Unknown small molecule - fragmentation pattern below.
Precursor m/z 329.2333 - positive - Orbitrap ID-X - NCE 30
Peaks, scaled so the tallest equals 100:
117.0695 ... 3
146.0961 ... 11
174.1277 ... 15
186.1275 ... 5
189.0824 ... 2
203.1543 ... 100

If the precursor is [M+H]+, then M = 329.2333 - 1.0073 = 328.2260 Da.
Taking C19H28N4O from the 8 candidates at 5 ppm (-0.9 ppm error, RDBE 8).
What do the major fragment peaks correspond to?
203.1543 C13H19N2+, loss of C6H10N2O
186.1275 C13H16N+, loss of C6H13N3O
174.1277 C12H16N+, loss of C7H13N3O
146.0961 C10H12N+, loss of C9H17N3O
Structural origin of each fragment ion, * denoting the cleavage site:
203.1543 *C(C)N1CC(CN)C(c2ccccc2)C1
186.1275 *CC1CN(C(*)C)CC1c1ccccc1
174.1277 *C1CN(C(*)C)CC1c1ccccc1
The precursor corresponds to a C19H28N4O species with structure CC(c1nc(C(C)(C)C)no1)N1CC(CN)C(c2ccccc2)C1.
